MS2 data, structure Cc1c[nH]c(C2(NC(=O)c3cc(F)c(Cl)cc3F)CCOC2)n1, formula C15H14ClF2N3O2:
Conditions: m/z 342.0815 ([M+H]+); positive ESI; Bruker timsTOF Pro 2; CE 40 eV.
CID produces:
- intense: 123.056 / 123.092 / 151.087
- moderate: 95.061 / 109.077 / 121.077 / 122.085 / 133.077 / 174.977 [C7H2ClF2O+]
- faint: 192.003 [C7H5ClF2NO+]
Collision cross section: 175.9
